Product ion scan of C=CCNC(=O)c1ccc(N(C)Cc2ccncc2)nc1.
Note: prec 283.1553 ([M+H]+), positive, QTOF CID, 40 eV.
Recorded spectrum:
large:
80.049 [C5H6N+] 93.057 [C6H7N+] 107.061 [C6H7N2+] 121.077 [C7H9N2+] 135.055 [C7H7N2O+] 226.098 [C13H12N3O+] 227.097 268.131 [C15H16N4O+]
medium:
92.049 [C6H6N+] 120.068 [C7H8N2+] 184.086 [C11H10N3+] 204.113 [C11H14N3O+]
Ion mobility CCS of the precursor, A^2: 174.1
